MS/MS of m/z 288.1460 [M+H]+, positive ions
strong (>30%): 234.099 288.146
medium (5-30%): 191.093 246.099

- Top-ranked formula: C14H17N5O2
- Major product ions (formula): 246.099 C11H12N5O2+, 234.099 C10H12N5O2+
- Product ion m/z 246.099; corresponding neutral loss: C3H6
- Library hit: 3-(but-2-en-1-yl)-1,7,8-trimethyl-1H,2H,3H,4H,8H-imidazo[1,2-g]purine-2,4-dione
- What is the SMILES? c1(=O)n(CC=CC)c(=O)c2c(nc3n(C)c(C)cn23)n1C
- MS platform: Bruker timsTOF Pro 2
- Collision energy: 20 eV
- Collision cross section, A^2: 163.7
